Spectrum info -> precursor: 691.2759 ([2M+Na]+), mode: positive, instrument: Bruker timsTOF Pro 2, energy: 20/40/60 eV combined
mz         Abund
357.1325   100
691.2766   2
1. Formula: C19H18N4O2
2. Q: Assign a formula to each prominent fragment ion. 357.1325 C19H18N4NaO2+
